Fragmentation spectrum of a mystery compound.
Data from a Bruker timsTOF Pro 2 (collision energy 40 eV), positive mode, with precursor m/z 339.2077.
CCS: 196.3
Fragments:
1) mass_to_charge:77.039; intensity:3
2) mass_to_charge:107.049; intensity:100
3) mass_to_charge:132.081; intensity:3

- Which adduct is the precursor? [M+H]+
- So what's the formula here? C21H26N2O2
- Substructures: amide; benzene ring; pyridine
- Tentative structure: CC(C)COc1ccc(CNC(=O)C2CCCc3cccnc32)cc1
- So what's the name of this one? N-{[4-(2-methylpropoxy)phenyl]methyl}-5,6,7,8-tetrahydroquinoline-8-carboxamide
